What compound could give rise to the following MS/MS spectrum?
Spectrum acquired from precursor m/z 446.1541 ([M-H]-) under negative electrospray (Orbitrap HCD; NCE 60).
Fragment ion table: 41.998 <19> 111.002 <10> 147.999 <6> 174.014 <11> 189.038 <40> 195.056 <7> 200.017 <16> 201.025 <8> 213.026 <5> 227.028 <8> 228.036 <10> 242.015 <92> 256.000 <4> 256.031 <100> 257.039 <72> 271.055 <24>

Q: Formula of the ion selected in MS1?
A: C25H24N3O3S-
Q: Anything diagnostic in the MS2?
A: 41.998 = cyanate
Q: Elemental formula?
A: C25H25N3O3S
Q: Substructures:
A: amide, methoxy, benzene ring, thiophene, pyrimidine
Q: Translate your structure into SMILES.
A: CCc1cccc(CC)c1NC(=O)Cn1cnc2scc(-c3ccc(OC)cc3)c2c1=O
